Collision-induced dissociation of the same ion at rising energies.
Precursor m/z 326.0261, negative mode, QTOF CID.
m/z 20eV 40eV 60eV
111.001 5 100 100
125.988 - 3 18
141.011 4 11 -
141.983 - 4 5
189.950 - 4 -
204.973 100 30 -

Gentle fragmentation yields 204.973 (C7H6ClO3S-) as the main ion, while stronger fragmentation makes 111.001 (C6H4Cl-) the main ion.
Which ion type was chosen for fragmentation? [M-H]-
Identify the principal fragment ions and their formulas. 204.973 C7H6ClO3S-; 141.011 C7H6ClO-; 111.001 C6H4Cl-
Suggest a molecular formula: C14H14ClNO4S
Compound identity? 3-chloro-N-(2-hydroxy-6-methylphenyl)-4-methoxybenzene-1-sulfonamide
Structure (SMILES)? COc1ccc(S(=O)(=O)Nc2c(C)cccc2O)cc1Cl
